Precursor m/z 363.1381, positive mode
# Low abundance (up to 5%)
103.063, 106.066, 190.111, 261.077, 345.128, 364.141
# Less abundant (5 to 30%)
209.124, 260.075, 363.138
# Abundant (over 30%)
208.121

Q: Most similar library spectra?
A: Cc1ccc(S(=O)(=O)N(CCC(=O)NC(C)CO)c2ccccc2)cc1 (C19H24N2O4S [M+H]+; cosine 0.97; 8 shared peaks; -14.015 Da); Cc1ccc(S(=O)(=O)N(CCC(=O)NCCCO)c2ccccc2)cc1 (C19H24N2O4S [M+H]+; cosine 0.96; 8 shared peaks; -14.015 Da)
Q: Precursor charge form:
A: [M+H]+
Q: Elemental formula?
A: C18H22N2O4S
Q: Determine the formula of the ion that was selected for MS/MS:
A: C18H23N2O4S+
Q: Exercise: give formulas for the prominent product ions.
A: 260.075 C14H14NO2S+; 208.121 C11H16N2O2+; 106.066 C7H8N+
Q: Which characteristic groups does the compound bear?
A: amide, alcohol, aniline nitrogen, sulfonamide, benzene ring
Q: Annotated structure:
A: N(CCC(=O)NCCO)(c1ccccc1)S(=O)(=O)c1ccc(C)cc1
Q: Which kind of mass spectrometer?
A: Bruker timsTOF Pro 2
Q: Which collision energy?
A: 20 eV
Q: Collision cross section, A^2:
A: 180.9
